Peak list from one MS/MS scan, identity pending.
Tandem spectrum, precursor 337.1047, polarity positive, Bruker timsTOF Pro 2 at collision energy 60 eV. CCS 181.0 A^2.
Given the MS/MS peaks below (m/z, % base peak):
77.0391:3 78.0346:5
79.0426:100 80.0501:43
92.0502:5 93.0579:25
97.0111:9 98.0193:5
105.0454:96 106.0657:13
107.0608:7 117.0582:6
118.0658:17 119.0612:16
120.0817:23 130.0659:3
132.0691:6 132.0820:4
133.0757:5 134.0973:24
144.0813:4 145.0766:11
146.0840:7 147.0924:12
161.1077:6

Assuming [M+H]+, what neutral mass results? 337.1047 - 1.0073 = 336.0974 Da.
Accurate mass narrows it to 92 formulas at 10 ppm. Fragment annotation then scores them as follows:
C14H14F2N6S +1.6 ppm, 100%
C11H15F3N6OS -1.8 ppm, 100%
C16H20N2O2S2 +2.4 ppm, 100%
C12H16F3N4O2P +3.4 ppm, 100%
C13H19ClF2N4S -3.8 ppm, 100%
The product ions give C16H20N2O2S2 and C14H14F2N6S the same support; formula: C16H20N2O2S2 (+2.4 ppm, RDBE 8).
How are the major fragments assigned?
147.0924 C9H11N2+, loss of C7H10O2S2
134.0973 C9H12N+, loss of C7H9NO2S2
120.0817 C8H10N+, loss of C8H11NO2S2
119.0612 C7H7N2+, loss of C9H14O2S2
118.0658 C8H8N+, loss of C8H13NO2S2
105.0454 C6H5N2+, loss of C10H16O2S2
93.0579 C6H7N+, loss of C10H14NO2S2
80.0501 C5H6N+, loss of C11H15NO2S2
79.0426 C5H5N+, loss of C11H16NO2S2
The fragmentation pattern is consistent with Cc1cc(C)c(S(=O)(=O)N2CC(C)(C)C2c2ccncc2)s1, formula C16H20N2O2S2.
